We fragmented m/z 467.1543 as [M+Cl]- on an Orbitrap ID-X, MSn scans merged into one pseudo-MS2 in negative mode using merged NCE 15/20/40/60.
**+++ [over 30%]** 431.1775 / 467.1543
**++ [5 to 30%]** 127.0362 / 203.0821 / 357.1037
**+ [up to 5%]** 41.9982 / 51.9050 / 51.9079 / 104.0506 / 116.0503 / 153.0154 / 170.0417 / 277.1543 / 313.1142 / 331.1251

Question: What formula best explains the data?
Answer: C23H26F2N2O4
Question: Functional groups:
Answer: ester, amide, benzene ring, aryl fluoride
Question: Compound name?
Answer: dapt
Question: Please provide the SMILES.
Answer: CC(NC(=O)Cc1cc(F)cc(F)c1)C(=O)NC(C(=O)OC(C)(C)C)c1ccccc1
